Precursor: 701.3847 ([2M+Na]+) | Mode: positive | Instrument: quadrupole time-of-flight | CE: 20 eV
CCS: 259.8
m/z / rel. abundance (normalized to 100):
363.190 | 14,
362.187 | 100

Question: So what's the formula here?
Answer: C17H29N3O2S
Question: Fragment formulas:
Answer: 362.187 C17H29N3NaO2S+
